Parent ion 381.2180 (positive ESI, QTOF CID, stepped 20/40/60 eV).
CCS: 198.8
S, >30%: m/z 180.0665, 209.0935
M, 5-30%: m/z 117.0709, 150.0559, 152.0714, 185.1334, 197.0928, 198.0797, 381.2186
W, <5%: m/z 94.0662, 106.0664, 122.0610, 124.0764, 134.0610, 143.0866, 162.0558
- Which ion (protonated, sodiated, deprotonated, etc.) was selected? [M+H]+
- Which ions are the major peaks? 209.0935 C10H13N2O3+; 198.0797 C12H10N2O+; 197.0928 C9H13N2O3+; 185.1334 C14H17+; 180.0665 C9H10NO3+; 152.0714 C8H10NO2+; 150.0559 C8H8NO2+; 117.0709 C9H9+
- What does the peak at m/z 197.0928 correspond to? C9H13N2O3+
- Loss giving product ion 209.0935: C13H16
- Which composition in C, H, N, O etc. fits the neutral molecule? C23H28N2O3
- What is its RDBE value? 11
- Compound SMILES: O=C(c1coc(C2CCOCC2)n1)N1CC2(CCCCC2)C1c1ccccc1
